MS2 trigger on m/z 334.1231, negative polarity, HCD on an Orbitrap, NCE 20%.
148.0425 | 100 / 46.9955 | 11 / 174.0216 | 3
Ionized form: [M-H]-. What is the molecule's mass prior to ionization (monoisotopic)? 335.1304. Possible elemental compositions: C16H21N3O3S (0.0 ppm), C14H23F2N3S2 (+0.7 ppm), C14H15F2N7O (-0.7 ppm), C12H24ClF2NO5 (-2.2 ppm), C16H19ClFN5 (-2.8 ppm); 31 CHNOPSFCl formulas within 5 ppm. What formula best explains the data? C16H21N3O3S. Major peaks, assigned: 46.9955 CH3S-. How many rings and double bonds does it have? 8. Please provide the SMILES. CSCCC(NC(=O)NCCc1c[nH]c2ccccc12)C(=O)O.
